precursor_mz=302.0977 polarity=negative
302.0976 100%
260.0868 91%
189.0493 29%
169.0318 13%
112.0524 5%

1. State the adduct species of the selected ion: [M-H]-
2. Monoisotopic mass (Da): 303.1041
3. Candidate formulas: C15H17N3O2S (+2.7 ppm), C7H13F4N7O2 (-5.6 ppm), C8H18FN3O8 (-9.3 ppm), C12H13N7O3 (-9.9 ppm); 44 CHNOPSFCl formulas within 10 ppm
4. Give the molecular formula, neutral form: C15H17N3O2S
5. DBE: 9
6. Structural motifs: amide, benzene ring, thiazole
7. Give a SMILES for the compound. CC(=O)N(C)CC(=O)Nc1nc(Cc2ccccc2)cs1
8. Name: N-(4-benzyl-1,3-thiazol-2-yl)-2-(N-methylacetamido)acetamide
9. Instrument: Bruker timsTOF Pro 2
10. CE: 20 eV
11. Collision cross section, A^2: 179.3
